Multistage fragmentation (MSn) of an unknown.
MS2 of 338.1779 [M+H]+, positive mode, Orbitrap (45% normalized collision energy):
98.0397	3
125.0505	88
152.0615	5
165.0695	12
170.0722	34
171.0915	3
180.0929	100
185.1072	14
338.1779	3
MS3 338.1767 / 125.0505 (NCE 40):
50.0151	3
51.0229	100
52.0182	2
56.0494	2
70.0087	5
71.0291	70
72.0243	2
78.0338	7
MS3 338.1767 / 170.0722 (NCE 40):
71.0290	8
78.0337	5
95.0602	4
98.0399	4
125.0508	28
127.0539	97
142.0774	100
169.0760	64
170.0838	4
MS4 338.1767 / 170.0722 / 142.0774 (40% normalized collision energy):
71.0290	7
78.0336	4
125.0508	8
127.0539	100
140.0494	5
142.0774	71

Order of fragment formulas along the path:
C19H21FN5+, minus C13H15N3 gives C6H6FN2+
C19H21FN5+, minus C9H13FN2 gives C10H8N3+
{"formula": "C19H20FN5", "smiles": "CCc1ncnc(N2CC(n3c(C4CC4)nc4ccccc43)C2)c1F"}
